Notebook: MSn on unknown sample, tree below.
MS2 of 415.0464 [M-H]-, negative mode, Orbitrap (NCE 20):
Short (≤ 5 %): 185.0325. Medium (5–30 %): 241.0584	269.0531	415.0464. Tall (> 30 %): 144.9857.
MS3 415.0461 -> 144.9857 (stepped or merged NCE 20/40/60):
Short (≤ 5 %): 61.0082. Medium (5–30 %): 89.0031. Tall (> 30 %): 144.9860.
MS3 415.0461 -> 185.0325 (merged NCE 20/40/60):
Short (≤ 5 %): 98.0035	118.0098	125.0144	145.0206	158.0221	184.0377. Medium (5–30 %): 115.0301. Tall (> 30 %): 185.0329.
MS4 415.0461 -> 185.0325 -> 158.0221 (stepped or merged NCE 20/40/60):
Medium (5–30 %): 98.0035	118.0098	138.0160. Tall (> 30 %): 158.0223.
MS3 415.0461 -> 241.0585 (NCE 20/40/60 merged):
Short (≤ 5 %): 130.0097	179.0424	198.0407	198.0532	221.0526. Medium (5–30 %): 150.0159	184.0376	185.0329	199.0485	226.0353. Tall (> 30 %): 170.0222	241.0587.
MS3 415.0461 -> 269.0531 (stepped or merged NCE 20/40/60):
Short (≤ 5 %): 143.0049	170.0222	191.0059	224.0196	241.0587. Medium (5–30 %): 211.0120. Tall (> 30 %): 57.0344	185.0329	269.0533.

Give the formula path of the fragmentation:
C18H12ClF4N2O3- -(C12H9F3N2O2)-> C6H3ClFO-
C18H12ClF4N2O3- -(C10H8ClFO3)-> C8H4F3N2- -(CHN)-> C7H3F3N-
{"formula": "C18H13ClF4N2O3", "name": "S-23", "smiles": "CC(O)(COc1ccc(Cl)c(F)c1)C(=O)Nc1ccc(C#N)c(C(F)(F)F)c1"}
